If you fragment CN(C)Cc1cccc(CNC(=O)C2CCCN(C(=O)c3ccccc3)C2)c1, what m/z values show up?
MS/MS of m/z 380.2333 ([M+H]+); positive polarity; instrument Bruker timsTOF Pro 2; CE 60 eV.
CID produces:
mass/charge,Height,annotation
224.1080,16,
209.0971,27,
207.0815,55,
181.1023,52,
179.0867,55,
178.0787,30,
166.0784,100,
165.0710,67,
153.0705,10,
141.0706,9,
105.0707,32,C8H9+
105.0342,96,C7H5O+
103.0549,7,C8H7+
84.0816,16,C5H10N+
79.0550,5,C6H7+
77.0392,46,C6H5+
CCS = 185.2
